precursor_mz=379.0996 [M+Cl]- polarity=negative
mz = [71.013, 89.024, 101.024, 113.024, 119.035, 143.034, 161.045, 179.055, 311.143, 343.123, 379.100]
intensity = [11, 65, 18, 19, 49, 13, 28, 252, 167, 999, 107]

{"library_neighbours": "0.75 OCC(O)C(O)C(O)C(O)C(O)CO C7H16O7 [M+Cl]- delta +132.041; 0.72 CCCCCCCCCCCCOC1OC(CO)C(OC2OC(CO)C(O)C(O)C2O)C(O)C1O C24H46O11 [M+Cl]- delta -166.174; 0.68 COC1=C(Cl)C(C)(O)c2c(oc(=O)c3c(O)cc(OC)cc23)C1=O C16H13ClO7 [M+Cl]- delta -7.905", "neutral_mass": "344.1319", "formula": "C12H24O11", "fragments": "343.123 C12H23O11-, 179.055 C6H11O6-, 89.024 C3H5O3-", "class": "Fatty Acyls / Fatty acyl glycosides", "np_class": "Carbohydrates / Saccharides / Disaccharides", "smiles": "OCC(O)C(O)C(OC1OC(CO)C(O)C(O)C1O)C(O)CO", "reported_from": "Helianthus annuus", "instrument": "Orbitrap ID-X", "collision_energy": "NCE 20"}
